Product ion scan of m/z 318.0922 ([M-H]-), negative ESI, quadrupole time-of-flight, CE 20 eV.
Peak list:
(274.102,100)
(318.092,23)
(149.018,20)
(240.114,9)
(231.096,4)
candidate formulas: C10H20F2NO6P (-0.5 ppm), C15H17N3O3S (+1.3 ppm), C20H14FNO2 (-4.3 ppm), C8H17F3N5O3P (-8.3 ppm); 59 CHNOPSFCl formulas within 10 ppm
formula: C15H17N3O3S
neutral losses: CO2 (carbon dioxide) to 274.102
smiles: CC1CCN(C(=O)c2ccc(-c3cc[nH]n3)s2)C(C(=O)O)C1
